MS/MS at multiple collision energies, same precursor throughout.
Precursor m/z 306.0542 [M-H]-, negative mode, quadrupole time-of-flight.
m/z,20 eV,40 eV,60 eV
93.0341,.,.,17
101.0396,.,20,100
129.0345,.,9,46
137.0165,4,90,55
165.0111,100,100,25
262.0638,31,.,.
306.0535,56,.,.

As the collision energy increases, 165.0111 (C9H6ClO-) gives way to 101.0396 (C8H5-) as the dominant ion.
FRAGMENTS	262.0638 C14H13ClNO2-, 165.0111 C9H6ClO-, 137.0165 C8H6Cl-, 129.0345 C9H5O-, 101.0396 C8H5-
FORMULA	C15H14ClNO4
SMILES	Cc1c(C(=O)N2CCC(C(=O)O)C2)oc2ccc(Cl)cc12
